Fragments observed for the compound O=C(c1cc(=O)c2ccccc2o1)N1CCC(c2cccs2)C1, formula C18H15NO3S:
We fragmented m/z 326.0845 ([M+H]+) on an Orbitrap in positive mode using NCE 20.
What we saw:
(137.0413,9) C8H9S+
(326.0841,100) C18H16NO3S+
